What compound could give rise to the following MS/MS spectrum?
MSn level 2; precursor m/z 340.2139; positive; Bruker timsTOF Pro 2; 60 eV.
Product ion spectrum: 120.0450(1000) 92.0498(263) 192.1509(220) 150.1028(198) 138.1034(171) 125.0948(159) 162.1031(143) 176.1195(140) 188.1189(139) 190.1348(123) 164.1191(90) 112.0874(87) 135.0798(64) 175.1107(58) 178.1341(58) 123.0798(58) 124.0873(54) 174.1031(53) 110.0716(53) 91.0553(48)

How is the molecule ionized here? [M+H]+. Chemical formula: C19H25N5O. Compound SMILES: CC(C)c1n[nH]c(C2CN(C(=O)Cc3ccncc3)CC2C2CC2)n1.
